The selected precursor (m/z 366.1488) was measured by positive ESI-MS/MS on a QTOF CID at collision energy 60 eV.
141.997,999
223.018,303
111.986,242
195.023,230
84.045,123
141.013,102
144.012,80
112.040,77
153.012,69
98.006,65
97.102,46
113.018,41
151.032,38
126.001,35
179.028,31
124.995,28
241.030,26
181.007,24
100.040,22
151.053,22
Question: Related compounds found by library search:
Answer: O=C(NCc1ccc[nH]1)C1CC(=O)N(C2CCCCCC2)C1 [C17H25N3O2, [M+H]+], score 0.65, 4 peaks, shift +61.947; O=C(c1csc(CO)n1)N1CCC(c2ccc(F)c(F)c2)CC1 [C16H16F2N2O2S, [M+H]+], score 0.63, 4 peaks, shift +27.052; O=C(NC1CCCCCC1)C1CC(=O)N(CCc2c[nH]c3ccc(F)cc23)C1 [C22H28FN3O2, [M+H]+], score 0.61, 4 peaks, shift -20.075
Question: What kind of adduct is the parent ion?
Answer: [M+H]+
Question: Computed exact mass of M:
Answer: 365.1409
Question: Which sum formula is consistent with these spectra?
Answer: C17H23N3O4S
Question: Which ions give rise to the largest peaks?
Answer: 153.012 C6H5N2OS+, 144.012 C5H6NO2S+, 141.997 C5H4NO2S+, 141.013 C5H5N2OS+, 112.040 C5H6NO2+, 111.986 C4H2NOS+, 98.006 C4H4NS+, 84.045 C4H6NO+
Question: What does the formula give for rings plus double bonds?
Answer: 8
Question: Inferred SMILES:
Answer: O=C(O)c1csc(CNC(=O)C2CC(=O)N(C3CCCCCC3)C2)n1
